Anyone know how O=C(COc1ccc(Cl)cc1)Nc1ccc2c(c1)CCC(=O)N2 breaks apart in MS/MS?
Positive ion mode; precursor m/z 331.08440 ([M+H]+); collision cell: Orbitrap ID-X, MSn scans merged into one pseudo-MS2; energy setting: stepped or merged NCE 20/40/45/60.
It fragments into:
132.08065 <9> (C9H10N+), 133.07592 <9> (C8H9N2+), 160.07556 <9> (C10H10NO+), 161.07085 <26> (C9H9N2O+), 175.08658 <9> (C10H11N2O+), 185.07093 <10> (C11H9N2O+), 203.08142 <100> (C11H11N2O2+), 331.08484 <44> (C17H16ClN2O3+)
